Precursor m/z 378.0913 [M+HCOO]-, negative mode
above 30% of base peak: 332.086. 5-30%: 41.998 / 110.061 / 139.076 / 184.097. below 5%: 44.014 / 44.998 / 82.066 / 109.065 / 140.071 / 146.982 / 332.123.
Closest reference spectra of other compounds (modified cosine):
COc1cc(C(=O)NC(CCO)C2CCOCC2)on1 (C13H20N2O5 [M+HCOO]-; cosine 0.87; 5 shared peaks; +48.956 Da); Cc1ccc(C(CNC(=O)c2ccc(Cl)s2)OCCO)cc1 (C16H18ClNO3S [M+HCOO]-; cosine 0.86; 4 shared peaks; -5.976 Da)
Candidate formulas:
C11H11N9O4 (-0.9 ppm), C10H21ClFN3O4S (+1.7 ppm), C10H15N5O8 (+3.1 ppm), C15H18ClF2NO3 (-3.7 ppm); 37 CHNOPSFCl formulas within 5 ppm
Which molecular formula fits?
C15H18ClF2NO3
Can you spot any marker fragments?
41.998 = cyanate
Which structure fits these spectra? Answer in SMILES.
O=C(NC(CCO)C1CCOCC1)c1cc(F)c(F)cc1Cl
MS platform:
Orbitrap ID-X
CE:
NCE 15/20/60 merged
